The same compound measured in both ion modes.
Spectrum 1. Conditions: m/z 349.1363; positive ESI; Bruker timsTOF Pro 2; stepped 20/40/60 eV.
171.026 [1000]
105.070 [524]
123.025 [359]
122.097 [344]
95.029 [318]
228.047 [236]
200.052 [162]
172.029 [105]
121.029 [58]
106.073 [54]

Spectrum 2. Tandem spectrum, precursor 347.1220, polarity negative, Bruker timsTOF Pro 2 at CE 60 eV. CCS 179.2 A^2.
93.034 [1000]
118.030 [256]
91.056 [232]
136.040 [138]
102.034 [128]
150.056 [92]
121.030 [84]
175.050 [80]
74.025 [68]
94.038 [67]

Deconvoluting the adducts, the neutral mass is 348.1290 from 349.1363 as [M+H]+, 348.1293 from 347.1220 as [M-H]-.
1. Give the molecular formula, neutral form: C18H18F2N2O3
2. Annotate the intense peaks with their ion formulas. from the [M+H]+ precursor, 228.047 C10H8F2NO3+; 171.026 C8H5F2O2+; 122.097 C8H12N+; 105.070 C8H9+; 95.029 C6H4F+
3. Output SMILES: O=C(CNC(=O)c1ccccc1OC(F)F)NCCc1ccccc1
4. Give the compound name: 2-{[2-(difluoromethoxy)phenyl]formamido}-N-(2-phenylethyl)acetamide
